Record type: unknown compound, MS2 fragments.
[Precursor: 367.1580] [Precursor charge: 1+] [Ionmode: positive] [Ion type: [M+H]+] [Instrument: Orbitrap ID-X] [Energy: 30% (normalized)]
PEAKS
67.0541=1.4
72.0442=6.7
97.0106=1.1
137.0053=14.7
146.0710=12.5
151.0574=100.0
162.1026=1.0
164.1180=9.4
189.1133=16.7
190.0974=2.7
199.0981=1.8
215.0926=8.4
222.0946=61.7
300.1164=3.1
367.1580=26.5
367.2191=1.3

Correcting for [M+H]+, the parent compound comes out at 367.1580 - 1.0073 = 366.1507 Da.
Within 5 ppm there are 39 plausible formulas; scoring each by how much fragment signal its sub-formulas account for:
C10H20F2N10OS -0.8 ppm, 100%
C12H18N10O4 -1.4 ppm, 93%
C20H22N4OS -1.9 ppm, 100%
Parsimony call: C20H22N4OS (-1.9 ppm, RDBE 12) beats C10H20F2N10OS, which covers the fragments equally but needs more heteroatom kinds.
Working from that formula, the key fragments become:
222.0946 C12H16NOS+, loss of C8H7N3
215.0926 C11H11N4O+, loss of C9H12S
189.1133 C10H13N4+, loss of C10H10OS
151.0574 C9H11S+, loss of C11H12N4O
146.0710 C8H8N3+, loss of C12H15NOS
137.0053 C7H5OS+, loss of C13H18N4
72.0442 C3H6NO+, loss of C17H17N3S
Substructures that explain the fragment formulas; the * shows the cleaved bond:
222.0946 *CCNC(=O)C1(c2cccs2)CCCC1
215.0926 *C(=O)NCCn1cc(-c2cccnc2)cn1
189.1133 *NCCn1cc(-c2cccnc2)cn1
151.0574 *C1(c2cccs2)CCCC1
The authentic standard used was N-{2-[4-(pyridin-3-yl)-1H-pyrazol-1-yl]ethyl}-1-(thiophen-2-yl)cyclopentane-1-carboxamide, C20H22N4OS, SMILES O=C(NCCn1cc(-c2cccnc2)cn1)C1(c2cccs2)CCCC1.
